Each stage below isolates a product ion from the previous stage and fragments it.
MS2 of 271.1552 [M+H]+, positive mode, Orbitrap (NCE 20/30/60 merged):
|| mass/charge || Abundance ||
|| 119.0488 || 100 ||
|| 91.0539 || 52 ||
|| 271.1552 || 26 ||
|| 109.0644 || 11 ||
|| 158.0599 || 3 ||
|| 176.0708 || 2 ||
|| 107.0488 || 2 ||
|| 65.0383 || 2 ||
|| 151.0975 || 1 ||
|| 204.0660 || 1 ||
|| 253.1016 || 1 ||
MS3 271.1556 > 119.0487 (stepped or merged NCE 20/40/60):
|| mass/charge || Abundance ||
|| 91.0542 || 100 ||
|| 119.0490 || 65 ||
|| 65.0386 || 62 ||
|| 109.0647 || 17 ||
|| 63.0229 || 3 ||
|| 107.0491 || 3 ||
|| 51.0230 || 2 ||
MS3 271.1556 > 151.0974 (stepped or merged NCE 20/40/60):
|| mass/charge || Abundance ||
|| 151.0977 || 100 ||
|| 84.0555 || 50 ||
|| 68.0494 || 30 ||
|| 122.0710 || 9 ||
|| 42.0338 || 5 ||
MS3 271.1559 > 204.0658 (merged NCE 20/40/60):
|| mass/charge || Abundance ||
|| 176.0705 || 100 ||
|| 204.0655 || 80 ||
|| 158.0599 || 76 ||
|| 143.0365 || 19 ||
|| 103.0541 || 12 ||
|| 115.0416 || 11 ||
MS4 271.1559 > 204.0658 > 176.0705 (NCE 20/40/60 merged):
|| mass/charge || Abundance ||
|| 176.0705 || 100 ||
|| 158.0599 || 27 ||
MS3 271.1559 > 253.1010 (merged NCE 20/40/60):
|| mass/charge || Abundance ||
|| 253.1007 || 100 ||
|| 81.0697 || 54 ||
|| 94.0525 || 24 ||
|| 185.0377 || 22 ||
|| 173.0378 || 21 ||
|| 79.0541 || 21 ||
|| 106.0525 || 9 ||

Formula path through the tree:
C15H19N4O+ -(C7H12N4)-> C8H7O+
C15H19N4O+ -(C8H8O)-> C7H11N4+
1. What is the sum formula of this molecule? C15H18N4O
2. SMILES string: Cc1nc(C2CCN(C(=O)c3ccccc3C)C2)n[nH]1
